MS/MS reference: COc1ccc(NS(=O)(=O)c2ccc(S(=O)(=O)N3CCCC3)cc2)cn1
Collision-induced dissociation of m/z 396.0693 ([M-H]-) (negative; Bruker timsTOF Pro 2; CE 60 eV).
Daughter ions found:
Major [above 30% of base peak] | 134.028 / 139.994 / 210.059 / 226.054 / 247.018
Moderate [5-30%] | 76.032 / 108.021 / 155.988 / 183.056 / 199.051 / 261.034 / 262.041
Minor [below 5%] | 92.026 / 274.021
